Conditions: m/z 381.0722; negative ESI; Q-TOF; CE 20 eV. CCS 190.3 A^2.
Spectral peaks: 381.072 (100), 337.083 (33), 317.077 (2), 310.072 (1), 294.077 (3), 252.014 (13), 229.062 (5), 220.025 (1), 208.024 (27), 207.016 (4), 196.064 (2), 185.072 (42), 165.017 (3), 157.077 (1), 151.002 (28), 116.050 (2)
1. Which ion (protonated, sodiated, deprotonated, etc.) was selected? [M-H]-
2. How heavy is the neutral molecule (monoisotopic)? 382.0787
3. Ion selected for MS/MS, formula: C20H14FN2O3S-
4. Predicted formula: C20H15FN2O3S
5. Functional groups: carboxylic acid, amide, benzene ring, indole, thiophene, aryl fluoride
6. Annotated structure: c1cc2sc(C(=O)NC(Cc3c[nH]c4ccccc34)C(=O)O)cc2cc1F
